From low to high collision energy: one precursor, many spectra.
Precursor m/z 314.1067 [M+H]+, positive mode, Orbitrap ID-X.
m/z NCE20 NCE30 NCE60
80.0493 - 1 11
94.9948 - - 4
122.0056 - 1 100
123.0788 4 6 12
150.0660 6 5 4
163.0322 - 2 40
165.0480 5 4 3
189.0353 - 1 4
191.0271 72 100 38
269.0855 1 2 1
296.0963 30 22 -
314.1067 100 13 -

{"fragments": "296.0963 C15H14N5S+, 191.0271 C9H7N2OS+, 163.0322 C8H7N2S+, 123.0788 C6H9N3+", "formula": "C15H15N5OS", "smiles": "Cc1cc(CNC(=O)c2cc(-c3cccs3)nn2C)ncn1"}
